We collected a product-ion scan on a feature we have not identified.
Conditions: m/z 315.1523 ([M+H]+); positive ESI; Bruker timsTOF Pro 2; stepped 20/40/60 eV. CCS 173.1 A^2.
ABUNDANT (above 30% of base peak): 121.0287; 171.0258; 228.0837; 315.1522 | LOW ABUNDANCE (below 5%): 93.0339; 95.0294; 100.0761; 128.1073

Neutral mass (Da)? 314.1442
Precursor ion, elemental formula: C15H21F2N2O3+
List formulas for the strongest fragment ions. 228.0837 C11H12F2NO2+; 171.0258 C8H5F2O2+; 121.0287 C7H5O2+
Label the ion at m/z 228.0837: C11H12F2NO2+
Which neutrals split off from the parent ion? C4H9NO (morpholine) to 228.0837
Formula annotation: C15H20F2N2O3
Predicted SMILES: c1cc(OC(F)F)ccc1C(=O)NCCCN1CCOCC1
